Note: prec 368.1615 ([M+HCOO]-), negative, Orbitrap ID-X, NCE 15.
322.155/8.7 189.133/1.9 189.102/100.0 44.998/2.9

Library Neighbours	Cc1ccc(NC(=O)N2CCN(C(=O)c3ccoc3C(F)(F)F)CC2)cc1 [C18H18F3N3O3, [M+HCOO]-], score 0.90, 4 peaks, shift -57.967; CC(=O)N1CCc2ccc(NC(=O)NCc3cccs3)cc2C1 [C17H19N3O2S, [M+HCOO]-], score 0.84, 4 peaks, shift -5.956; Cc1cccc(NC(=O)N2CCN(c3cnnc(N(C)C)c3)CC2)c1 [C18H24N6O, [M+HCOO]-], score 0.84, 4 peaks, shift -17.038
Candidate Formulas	C19H21N3O2 (-0.2 ppm), C11H23ClFN7O (-1.1 ppm), C16H25ClF3N (+1.7 ppm), C13H27Cl2N5 (-3.3 ppm); 14 CHNOPSFCl formulas within 5 ppm
Formula	C19H21N3O2
Fragments	322.155 C19H20N3O2-
Smiles	CCNC(=O)C1Cc2ccccc2N1C(=O)NCc1ccccc1
